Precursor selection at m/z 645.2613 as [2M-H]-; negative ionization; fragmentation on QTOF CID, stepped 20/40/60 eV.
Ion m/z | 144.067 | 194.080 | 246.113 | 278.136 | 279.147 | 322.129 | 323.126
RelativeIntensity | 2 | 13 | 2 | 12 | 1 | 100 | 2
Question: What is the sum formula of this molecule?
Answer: C14H20F3NO4
Question: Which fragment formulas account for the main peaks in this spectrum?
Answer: 194.080 C8H11F3NO-
Question: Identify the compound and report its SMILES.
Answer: COC1(C(=O)O)CCN(C(=O)C2CCCC(C(F)(F)F)C2)C1
